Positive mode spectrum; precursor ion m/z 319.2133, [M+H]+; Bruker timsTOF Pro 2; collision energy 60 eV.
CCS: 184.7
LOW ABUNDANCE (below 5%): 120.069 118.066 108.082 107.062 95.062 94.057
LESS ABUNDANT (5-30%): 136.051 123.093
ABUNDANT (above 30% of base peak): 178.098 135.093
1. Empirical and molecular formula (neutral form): C17H26N4O2
2. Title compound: N-({5H,6H,7H,8H-imidazo[1,2-a]pyridin-3-yl}methyl)-8-oxa-2-azaspiro[4.5]decane-2-carboxamide
3. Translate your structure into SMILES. O=C(NCc1cnc2n1CCCC2)N1CCC2(CCOCC2)C1
